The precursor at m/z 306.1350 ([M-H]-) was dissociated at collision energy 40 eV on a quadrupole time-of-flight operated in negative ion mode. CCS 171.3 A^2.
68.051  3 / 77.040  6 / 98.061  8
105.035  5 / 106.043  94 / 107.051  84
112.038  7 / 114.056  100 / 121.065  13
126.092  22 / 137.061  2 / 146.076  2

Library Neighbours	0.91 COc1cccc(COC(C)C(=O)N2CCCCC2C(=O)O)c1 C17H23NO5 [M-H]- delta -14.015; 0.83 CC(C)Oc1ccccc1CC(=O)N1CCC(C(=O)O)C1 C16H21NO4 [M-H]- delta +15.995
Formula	C16H21NO5
Smiles	COc1cccc(COC(C)C(=O)N2CCCC2C(=O)O)c1
